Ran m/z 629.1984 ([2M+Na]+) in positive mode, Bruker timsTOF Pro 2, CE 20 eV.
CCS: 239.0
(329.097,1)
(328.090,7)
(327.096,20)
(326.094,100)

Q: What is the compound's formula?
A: C15H17N3O2S
